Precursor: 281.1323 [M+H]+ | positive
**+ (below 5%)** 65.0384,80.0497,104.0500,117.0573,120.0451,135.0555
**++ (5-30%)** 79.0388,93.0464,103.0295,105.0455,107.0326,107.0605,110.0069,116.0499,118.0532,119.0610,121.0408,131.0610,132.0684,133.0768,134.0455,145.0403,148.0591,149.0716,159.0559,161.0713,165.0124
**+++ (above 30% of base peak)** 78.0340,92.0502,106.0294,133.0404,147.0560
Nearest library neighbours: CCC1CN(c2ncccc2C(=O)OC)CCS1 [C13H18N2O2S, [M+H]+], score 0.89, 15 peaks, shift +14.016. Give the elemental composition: C14H20N2O2S. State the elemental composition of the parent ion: C14H21N2O2S+. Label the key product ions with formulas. 147.0560 C8H7N2O+; 106.0294 C6H4NO+; 78.0340 C5H4N+. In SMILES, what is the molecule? CC(C)OC(=O)c1cccnc1N1CCCSCC1. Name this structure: propan-2-yl 2-(1,4-thiazepan-4-yl)pyridine-3-carboxylate. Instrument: Bruker timsTOF Pro 2. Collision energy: 60 eV. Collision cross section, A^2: 163.4.
